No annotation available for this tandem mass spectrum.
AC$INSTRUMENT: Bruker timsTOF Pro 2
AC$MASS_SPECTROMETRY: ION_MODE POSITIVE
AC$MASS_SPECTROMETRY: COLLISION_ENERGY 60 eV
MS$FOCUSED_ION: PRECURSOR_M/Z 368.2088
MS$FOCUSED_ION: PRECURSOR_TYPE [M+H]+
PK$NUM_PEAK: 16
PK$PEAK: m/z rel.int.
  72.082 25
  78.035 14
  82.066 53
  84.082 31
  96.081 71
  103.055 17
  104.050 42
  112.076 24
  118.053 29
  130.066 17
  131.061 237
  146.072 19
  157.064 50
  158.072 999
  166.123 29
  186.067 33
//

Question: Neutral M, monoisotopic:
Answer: 367.2008
Question: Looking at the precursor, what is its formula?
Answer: C20H26N5O2+
Question: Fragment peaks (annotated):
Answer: 158.072 C9H8N3+; 131.061 C8H7N2+; 96.081 C6H10N+
Question: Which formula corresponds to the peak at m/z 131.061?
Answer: C8H7N2+
Question: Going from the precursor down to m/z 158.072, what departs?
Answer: C11H18N2O2
Question: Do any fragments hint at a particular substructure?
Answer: 84.082 = tetrahydropyridinium (piperidine type)
Question: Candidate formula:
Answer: C20H25N5O2
Question: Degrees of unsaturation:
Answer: 11
Question: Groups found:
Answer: amide; pyridine; piperidine; pyrrolidine; pyrazole
Question: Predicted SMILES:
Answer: C1CCN(C(=O)C2CCN(C(=O)Cn3nccc3-c3ccncc3)CC2)C1
